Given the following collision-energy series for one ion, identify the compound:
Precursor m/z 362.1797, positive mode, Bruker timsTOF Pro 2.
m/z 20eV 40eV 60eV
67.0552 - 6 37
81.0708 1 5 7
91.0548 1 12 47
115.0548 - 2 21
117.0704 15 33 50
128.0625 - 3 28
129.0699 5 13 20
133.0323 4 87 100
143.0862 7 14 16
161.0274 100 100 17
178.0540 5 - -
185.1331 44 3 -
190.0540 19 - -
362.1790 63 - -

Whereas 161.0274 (C6H9O3S+) is the most intense fragment under gentle conditions, 133.0323 (C5H9O2S+) prevails under harsh ones.
adduct	[M+H]+
fragments	190.0540 C7H12NO3S+, 185.1331 C14H17+, 161.0274 C6H9O3S+, 143.0862 C11H11+, 133.0323 C5H9O2S+, 129.0699 C10H9+, 128.0625 C10H8+, 117.0704 C9H9+
formula	C20H27NO3S
smiles	O=C(C1CCS(=O)(=O)CC1)N1CC2(CCCCC2)C1c1ccccc1
